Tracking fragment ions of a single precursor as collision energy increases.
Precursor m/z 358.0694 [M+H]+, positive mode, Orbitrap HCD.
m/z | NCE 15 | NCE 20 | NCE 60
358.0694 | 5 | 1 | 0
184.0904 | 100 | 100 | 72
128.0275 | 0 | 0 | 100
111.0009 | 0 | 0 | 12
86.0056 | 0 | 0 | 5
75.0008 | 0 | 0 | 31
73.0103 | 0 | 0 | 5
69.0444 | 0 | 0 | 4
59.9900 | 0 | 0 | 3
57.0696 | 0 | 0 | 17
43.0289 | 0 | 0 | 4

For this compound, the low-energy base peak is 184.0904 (C8H14N3S+) and the high-energy base peak is 128.0275 (C4H6N3S+).
Major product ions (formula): 184.0904 C8H14N3S+, 128.0275 C4H6N3S+, 111.0009 C4H3N2S+, 57.0696 C4H9+
So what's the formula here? C13H20BrN5S
Can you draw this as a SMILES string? CCCCNc1nnc(CCn2nc(C)c(Br)c2C)s1
